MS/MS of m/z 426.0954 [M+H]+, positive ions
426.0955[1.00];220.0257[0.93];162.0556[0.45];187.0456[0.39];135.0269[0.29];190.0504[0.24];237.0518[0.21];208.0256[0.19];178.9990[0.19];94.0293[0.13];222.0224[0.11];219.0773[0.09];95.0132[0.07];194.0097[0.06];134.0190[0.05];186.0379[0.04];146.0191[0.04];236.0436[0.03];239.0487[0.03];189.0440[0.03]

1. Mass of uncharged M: 425.0868
2. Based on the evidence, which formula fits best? C21H19N3O3S2
3. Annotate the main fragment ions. 237.0518 C11H13N2S2+; 220.0257 C11H10NS2+; 219.0773 C11H11N2O3+; 208.0256 C10H10NS2+; 190.0504 C10H8NO3+; 178.9990 C9H7S2+; 162.0556 C9H8NO2+; 94.0293 C5H4NO+
4. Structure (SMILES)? Cc1nc(-c2cc3c(s2)CCN(C(=O)Cc2nc(-c4ccco4)oc2C)C3)cs1
5. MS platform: Bruker timsTOF Pro 2
6. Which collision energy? stepped 20/40/60 eV
7. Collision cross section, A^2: 211.3
